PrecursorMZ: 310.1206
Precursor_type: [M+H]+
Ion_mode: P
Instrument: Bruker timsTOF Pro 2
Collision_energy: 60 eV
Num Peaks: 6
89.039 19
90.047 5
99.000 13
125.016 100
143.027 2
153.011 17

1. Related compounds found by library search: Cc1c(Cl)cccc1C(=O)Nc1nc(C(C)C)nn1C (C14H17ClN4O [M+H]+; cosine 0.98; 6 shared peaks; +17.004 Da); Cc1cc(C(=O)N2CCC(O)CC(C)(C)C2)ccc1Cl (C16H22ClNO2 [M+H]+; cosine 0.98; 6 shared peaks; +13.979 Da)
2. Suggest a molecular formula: C16H20ClNO3
3. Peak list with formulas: 153.011 C8H6ClO+, 125.016 C7H6Cl+, 90.047 C7H6+, 89.039 C7H5+
4. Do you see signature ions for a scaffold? 125.016 = chlorobenzyl
5. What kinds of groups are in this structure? carboxylic acid; amide; benzene ring; piperidine; aryl chloride
6. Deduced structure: Cc1cc(Cl)cc(C(=O)N2CCCC(CCC(=O)O)C2)c1
